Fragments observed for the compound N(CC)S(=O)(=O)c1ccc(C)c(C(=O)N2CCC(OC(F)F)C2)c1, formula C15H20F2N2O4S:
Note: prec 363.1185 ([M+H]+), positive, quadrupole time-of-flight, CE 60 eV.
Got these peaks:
89.039(1.00) [C7H5+]  91.054(0.68) [C7H7+]  134.097(0.44)  119.050(0.43) [C8H7O+]  106.065(0.31) [C7H8N+]  77.039(0.16) [C6H5+]  107.050(0.14)
Ion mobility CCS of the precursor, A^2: 184.1
